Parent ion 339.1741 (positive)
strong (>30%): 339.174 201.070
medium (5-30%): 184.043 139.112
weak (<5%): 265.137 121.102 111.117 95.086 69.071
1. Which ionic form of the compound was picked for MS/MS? [M+H]+
2. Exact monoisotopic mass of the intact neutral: 338.1664
3. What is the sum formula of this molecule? C17H26N2O3S
4. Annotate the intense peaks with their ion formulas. 184.043 C8H10NO2S+, 139.112 C9H15O+, 111.117 C8H15+
5. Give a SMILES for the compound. CCOC(=O)Cc1csc(CNC(=O)CC2CCCCC2C)n1
6. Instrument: Bruker timsTOF Pro 2
7. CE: 20 eV
8. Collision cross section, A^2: 185.5
